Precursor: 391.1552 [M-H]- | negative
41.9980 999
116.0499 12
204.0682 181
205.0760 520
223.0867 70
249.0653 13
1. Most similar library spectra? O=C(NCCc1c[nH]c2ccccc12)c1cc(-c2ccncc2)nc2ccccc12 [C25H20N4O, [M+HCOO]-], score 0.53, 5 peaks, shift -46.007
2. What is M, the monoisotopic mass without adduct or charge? 392.1637
3. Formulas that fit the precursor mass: C10H27ClFN8O3P (+2.2 ppm), C19H25ClN4O3 (+2.4 ppm), C25H20N4O (-3.1 ppm); 62 CHNOPSFCl formulas within 5 ppm
4. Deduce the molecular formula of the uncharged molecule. C25H20N4O
5. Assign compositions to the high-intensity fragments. 205.0760 C14H9N2-, 204.0682 C14H8N2-, 41.9980 CNO-
6. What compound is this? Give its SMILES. c1(C(=O)NCCc2c[nH]c3ccccc23)cc(-c2cccnc2)nc2ccccc12
7. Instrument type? Orbitrap ID-X
8. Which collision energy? NCE 60%
